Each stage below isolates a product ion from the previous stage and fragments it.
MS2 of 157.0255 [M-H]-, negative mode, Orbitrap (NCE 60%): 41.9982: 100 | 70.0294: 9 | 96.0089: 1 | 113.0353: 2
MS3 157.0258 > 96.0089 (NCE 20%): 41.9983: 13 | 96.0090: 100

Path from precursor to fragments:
C5H5N2O4- -(CH3NO2)-> C4H2NO2-
{"formula": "C5H6N2O4", "name": "L-Dihydroorotic acid", "smiles": "C1(=O)CC(C(=O)O)NC(=O)N1", "reported_from": "Homo sapiens, Escherichia coli"}
